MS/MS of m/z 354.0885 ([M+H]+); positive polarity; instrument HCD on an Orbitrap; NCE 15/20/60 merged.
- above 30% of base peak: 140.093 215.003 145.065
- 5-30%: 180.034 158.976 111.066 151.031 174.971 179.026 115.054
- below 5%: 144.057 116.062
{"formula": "C15H17Cl2N5O", "smiles": "Clc1ccc2c(c1Cl)OCCCC2NCc1nnnn1C1CC1"}
